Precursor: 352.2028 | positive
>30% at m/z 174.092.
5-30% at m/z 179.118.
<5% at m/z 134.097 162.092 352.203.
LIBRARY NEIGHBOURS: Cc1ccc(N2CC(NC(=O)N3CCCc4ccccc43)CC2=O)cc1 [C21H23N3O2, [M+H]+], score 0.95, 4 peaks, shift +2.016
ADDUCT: [M+H]+
NEUTRAL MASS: 351.1947
FORMULA: C21H25N3O2
FRAGMENTS: 179.118 C10H15N2O+; 174.092 C11H12NO+
SMILES: CCCC(C(=O)NC(C)c1ccc2c(c1)CCC(=O)N2)c1ccccn1
INSTRUMENT: Bruker timsTOF Pro 2
COLLISION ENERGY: 20 eV
CCS: 194.2
